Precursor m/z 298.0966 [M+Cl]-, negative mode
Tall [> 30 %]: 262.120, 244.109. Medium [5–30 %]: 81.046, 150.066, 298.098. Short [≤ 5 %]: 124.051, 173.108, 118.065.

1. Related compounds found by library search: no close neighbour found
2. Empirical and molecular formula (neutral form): C13H17N3O3
3. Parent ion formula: C13H17ClN3O3-
4. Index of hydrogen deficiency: 7
5. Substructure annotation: carboxylic acid; amide; pyrazole
6. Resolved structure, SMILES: Cc1c[nH]nc1C(=O)NC1CC2CC(C(=O)O)CC21
7. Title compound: rac-(1R,5R,6S)-6-(4-methyl-1H-pyrazole-3-amido)bicyclo[3.2.0]heptane-3-carboxylic acid
8. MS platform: Bruker timsTOF Pro 2
9. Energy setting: 20/40/60 eV combined
10. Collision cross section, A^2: 165.4
